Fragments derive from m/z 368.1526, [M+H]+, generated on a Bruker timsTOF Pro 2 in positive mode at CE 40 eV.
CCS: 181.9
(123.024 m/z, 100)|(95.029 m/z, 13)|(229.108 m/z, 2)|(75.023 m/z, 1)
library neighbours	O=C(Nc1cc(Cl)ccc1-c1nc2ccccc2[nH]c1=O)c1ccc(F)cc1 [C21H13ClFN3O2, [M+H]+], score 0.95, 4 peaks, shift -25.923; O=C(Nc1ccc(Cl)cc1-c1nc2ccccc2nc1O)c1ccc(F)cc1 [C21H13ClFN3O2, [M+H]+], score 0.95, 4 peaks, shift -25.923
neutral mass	367.1445
formula	C19H18FN5O2
smiles	c1(F)ccc(C(=O)N2CCCC(c3nc(-c4nccc(C)n4)no3)C2)cc1
